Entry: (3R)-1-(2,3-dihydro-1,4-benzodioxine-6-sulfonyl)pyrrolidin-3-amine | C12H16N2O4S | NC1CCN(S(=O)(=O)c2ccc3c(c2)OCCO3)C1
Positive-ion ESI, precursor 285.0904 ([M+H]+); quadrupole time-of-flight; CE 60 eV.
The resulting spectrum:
77.039 7 C6H5+
79.018 9 C5H3O+
107.013 100 C6H3O2+
135.045 15 C8H7O2+
